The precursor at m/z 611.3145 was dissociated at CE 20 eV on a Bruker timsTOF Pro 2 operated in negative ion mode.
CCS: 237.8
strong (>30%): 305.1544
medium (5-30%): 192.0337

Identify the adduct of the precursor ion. [2M-H]-. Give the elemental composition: C13H26N2O4S. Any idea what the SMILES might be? CCC(C)C(NS(=O)(=O)N(C)C1CCCCC1)C(=O)O.
